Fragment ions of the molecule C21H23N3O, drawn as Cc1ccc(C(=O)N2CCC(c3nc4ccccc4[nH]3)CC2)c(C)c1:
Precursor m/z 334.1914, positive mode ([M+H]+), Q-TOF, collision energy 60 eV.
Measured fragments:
77.0392 239 C6H5+
79.0548 284
103.0547 212 C8H7+
105.0705 999 C8H9+
133.0656 302 C9H9O+
Ion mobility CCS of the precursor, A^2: 181.2
